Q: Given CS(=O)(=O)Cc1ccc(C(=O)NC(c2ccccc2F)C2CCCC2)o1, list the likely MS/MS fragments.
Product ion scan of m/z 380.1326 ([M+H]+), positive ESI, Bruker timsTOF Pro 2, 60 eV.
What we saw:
79.0178 = 32
81.0699 = 21
83.0293 = 54
96.0447 = 28
109.0453 = 1000
115.0547 = 36
124.0398 = 42
135.0611 = 82
CCS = 189.0
